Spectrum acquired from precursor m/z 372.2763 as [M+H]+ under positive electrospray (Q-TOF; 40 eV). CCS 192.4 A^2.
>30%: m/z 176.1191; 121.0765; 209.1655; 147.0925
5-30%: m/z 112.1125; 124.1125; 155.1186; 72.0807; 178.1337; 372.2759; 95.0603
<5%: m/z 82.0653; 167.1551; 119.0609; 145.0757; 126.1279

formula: C21H33N5O
smiles: C=CCNC(=O)C(C)N1CCCC(CN2CCN(c3ccccn3)CC2)C1
